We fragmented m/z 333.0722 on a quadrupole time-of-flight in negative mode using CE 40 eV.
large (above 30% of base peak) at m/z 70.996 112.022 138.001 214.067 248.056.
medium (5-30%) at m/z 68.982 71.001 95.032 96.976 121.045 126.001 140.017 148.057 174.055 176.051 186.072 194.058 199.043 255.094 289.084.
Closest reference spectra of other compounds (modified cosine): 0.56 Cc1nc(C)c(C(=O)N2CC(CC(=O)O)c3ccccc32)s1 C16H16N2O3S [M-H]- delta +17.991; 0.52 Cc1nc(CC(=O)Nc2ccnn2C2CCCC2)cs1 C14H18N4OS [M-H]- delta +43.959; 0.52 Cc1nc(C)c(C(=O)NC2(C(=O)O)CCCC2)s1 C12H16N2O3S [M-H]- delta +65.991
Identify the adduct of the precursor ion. [M-H]-
MolecularFormula: C16H15FN2O3S
Write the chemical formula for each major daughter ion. 289.084 C15H14FN2OS-, 148.057 C9H7FN-, 95.032 C6H4F-
Loss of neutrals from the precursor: CO2 (carbon dioxide) to 289.084
Functional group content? carboxylic acid; amide; benzene ring; thiazole; aryl fluoride
Give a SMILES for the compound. Cc1nc(CC(=O)N2CCc3c(F)ccc(C(=O)O)c3C2)cs1
